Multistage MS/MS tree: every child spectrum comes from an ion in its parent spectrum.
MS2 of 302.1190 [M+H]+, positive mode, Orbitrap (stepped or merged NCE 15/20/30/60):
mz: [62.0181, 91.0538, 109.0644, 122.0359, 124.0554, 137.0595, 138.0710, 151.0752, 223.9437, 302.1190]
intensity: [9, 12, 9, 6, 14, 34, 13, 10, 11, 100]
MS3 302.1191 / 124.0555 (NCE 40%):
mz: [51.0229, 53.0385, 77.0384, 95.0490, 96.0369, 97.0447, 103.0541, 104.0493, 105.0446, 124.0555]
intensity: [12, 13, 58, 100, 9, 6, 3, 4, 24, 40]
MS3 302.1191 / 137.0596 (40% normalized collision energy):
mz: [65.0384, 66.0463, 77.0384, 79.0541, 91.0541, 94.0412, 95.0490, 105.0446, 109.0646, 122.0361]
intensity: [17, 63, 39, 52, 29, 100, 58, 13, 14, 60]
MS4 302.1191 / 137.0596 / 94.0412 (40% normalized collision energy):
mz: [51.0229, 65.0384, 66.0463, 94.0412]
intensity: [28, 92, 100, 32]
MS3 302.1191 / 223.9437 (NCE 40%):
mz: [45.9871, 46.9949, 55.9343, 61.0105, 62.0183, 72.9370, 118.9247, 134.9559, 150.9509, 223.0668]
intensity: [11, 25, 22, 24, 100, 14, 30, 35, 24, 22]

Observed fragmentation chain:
C17H17FNO3+, minus C10H10O3 gives C7H7FN+
C17H17FNO3+, minus C9H8FNO gives C8H9O2+, minus C2H3O gives C6H6O+
Q: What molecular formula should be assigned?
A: C17H16FNO3
Q: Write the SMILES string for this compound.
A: c1cccc(F)c1N1Cc2cccc(OC)c2OC(C)C1=O
